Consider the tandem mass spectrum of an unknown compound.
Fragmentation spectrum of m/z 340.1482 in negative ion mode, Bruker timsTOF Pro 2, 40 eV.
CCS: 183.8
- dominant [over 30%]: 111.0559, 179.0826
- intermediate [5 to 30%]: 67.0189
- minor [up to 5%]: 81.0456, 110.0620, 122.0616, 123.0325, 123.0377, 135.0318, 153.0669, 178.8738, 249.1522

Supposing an [M-H]- ion, M works out to 340.1482 + 1.0073 = 341.1555 Da.
Mass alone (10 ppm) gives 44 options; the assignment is C16H21F2N3O3, error +1.1 ppm, RDBE 7.
Working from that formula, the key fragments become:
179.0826 C9H11N2O2-, loss of C7H9F2NO
111.0559 C5H7N2O-, loss of C11H13F2NO2
67.0189 C4H3O-, loss of C12H17F2N3O2
Thus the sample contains N-(4,4-difluorocyclohexyl)-4-(furan-2-carbonyl)piperazine-1-carboxamide (C16H21F2N3O3), drawn as O=C(NC1CCC(F)(F)CC1)N1CCN(C(=O)c2ccco2)CC1.
